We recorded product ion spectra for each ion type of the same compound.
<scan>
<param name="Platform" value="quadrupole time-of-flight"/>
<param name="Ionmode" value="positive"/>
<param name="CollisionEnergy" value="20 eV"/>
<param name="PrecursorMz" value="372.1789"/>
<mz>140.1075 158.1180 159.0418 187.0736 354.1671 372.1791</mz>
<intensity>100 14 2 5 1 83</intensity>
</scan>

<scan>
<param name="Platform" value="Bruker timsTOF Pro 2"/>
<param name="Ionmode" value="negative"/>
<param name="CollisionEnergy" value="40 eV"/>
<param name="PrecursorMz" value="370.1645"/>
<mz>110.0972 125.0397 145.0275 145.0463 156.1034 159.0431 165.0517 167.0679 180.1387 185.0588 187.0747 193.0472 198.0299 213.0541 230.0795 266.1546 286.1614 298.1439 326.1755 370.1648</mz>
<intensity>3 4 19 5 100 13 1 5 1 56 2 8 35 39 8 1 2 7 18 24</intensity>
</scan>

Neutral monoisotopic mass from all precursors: 371.1716 from 372.1789 as [M+H]+, 371.1718 from 370.1645 as [M-H]-.
{"formula": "C19H24F3NO3", "fragments": "from the [M+H]+ precursor, 187.0736 C10H10F3+; 158.1180 C8H16NO2+; 140.1075 C8H14NO+", "smiles": "CC(Cc1cccc(C(F)(F)F)c1)C(=O)N1CCCC(CCC(=O)O)C1"}
